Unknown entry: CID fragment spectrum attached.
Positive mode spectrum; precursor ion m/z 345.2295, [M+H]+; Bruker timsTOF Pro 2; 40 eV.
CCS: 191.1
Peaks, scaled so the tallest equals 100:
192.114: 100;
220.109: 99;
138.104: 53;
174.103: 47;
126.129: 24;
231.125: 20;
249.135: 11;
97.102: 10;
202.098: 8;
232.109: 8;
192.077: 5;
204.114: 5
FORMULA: C19H28N4O2
GROUPS: amide, lactam, pyrazole
SMILES: Cc1c(C2CC2)n[nH]c1NC(=O)C1CC(=O)N(C2CCCCCC2)C1
NAME: 1-cycloheptyl-N-(3-cyclopropyl-4-methyl-1H-pyrazol-5-yl)-5-oxopyrrolidine-3-carboxamide
